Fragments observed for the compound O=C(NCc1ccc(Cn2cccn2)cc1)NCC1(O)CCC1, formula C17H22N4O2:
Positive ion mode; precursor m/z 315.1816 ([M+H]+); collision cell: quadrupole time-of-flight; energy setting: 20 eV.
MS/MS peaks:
82.066  6, 84.081  19, 91.055  6, 102.092  17, 120.082  5, 146.061  5, 171.093  9, 188.119  7, 214.098  23, 229.134  100, 247.145  66, 297.172  54, 315.183  7
Ion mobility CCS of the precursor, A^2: 167.4
